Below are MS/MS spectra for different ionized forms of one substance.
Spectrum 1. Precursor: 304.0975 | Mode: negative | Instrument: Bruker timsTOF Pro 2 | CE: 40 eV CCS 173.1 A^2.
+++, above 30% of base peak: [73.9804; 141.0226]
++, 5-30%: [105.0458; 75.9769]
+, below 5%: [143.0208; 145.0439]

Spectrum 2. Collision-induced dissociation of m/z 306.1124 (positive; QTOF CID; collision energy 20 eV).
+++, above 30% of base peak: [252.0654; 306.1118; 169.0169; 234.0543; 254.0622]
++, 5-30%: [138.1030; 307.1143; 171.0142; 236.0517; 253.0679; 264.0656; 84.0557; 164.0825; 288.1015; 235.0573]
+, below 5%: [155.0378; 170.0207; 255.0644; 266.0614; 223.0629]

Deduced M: 305.1048 from 304.0975 as [M-H]-; 305.1051 from 306.1124 as [M+H]+.
1. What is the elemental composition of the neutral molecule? C14H16ClN5O
2. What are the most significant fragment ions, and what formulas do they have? from the [M+H]+ precursor, 264.0656 C11H11ClN5O+; 252.0654 C10H11ClN5O+; 234.0543 C10H9ClN5+; 169.0169 C7H6ClN2O+; 138.1030 C7H12N3+
3. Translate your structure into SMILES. O=C(Nc1ccnn1CC1CC1)c1[nH]nc(C2CC2)c1Cl
